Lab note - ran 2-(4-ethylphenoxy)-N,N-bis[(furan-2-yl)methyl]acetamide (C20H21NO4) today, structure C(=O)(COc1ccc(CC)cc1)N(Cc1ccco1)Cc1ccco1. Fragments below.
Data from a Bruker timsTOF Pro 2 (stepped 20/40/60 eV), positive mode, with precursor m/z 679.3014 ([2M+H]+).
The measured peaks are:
'81.033' '34.3' (C5H5O+), '192.101' '3.2' (C11H14NO2+), '204.104' '3.2', '230.120' '2.1', '272.130' '5.7' (C16H18NO3+), '340.156' '100.0' (C20H22NO4+)
Ion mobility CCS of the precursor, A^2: 258.7
